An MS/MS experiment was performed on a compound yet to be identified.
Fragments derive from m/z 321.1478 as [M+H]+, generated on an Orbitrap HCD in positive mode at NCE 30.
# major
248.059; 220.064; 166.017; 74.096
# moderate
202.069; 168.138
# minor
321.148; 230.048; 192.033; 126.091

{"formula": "C16H21ClN4O", "smiles": "CC(C)N(C)C(=O)C1CCN(c2ncc(C#N)cc2Cl)CC1"}
